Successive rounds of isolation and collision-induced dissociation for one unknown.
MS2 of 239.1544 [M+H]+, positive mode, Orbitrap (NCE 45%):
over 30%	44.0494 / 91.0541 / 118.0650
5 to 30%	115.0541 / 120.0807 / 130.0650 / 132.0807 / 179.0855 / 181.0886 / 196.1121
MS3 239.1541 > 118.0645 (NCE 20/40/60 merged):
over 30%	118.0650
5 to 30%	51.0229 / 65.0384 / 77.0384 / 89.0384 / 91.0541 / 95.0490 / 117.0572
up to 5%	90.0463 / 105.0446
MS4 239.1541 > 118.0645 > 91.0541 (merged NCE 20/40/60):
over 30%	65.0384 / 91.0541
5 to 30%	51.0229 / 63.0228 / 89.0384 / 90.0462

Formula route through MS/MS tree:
C16H19N2+ -(C8H11N)-> C8H8N+ -(CHN)-> C7H7+
MolecularFormula: C16H18N2. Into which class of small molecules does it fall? Tetrahydroisoquinolines / 4-phenyltetrahydroisoquinolines. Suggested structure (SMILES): c1ccc2c(c1N)CN(C)CC2c1ccccc1. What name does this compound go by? Nomifensine.
